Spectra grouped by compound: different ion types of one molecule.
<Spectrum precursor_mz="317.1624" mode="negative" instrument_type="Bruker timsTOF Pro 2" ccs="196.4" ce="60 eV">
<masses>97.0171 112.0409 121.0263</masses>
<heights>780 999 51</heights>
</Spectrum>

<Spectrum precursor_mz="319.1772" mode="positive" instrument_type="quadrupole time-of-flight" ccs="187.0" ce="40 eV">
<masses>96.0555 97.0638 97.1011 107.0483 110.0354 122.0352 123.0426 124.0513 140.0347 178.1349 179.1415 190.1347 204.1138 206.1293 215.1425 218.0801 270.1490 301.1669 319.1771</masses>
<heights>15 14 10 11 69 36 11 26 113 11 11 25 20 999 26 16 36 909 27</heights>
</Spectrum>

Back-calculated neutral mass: 318.1697 from 317.1624 as [M-H]-, 318.1699 from 319.1772 as [M+H]+.
{"formula": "C16H22N4O3", "fragments": "from the [M-H]- precursor, 121.0263 C5H3N3O-, 112.0409 C5H6NO2-", "smiles": "COCc1cc(C(=O)Nc2cc(CC3CCCCC3)n[nH]2)no1", "name": "N-[3-(cyclohexylmethyl)-1H-pyrazol-5-yl]-5-(methoxymethyl)-1,2-oxazole-3-carboxamide"}
